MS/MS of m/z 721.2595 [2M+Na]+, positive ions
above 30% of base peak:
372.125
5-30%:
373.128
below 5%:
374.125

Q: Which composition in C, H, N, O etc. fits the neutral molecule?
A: C18H23NO4S
Q: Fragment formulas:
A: 372.125 C18H23NNaO4S+
Q: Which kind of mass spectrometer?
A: Bruker timsTOF Pro 2
Q: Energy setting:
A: 20/40/60 eV combined
Q: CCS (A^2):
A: 255.2
